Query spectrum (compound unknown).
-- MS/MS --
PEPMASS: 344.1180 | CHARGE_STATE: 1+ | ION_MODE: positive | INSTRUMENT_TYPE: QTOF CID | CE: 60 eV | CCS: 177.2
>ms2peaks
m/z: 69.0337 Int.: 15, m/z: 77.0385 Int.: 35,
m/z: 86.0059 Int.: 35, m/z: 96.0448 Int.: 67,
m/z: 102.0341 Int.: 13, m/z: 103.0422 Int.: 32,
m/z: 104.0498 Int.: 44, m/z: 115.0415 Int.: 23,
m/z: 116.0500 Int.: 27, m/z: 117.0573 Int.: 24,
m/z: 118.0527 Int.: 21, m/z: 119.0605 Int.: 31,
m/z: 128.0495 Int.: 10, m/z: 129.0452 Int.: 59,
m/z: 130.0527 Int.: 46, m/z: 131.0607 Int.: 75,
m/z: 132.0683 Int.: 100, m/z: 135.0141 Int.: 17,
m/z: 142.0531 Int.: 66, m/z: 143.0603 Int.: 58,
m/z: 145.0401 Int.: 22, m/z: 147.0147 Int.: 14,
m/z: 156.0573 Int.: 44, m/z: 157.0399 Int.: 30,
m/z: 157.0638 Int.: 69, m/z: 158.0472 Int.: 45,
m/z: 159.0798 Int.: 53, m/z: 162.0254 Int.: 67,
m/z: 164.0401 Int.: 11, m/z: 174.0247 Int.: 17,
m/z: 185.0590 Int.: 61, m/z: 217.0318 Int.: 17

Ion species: [M+H]+. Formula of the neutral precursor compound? C16H17N5O2S. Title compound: 1-[(5-methyl-1,3-oxazol-4-yl)methyl]-3-[4-(methylsulfanyl)-1-phenyl-1H-pyrazol-5-yl]urea. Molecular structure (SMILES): CSc1cnn(-c2ccccc2)c1NC(=O)NCc1ncoc1C.
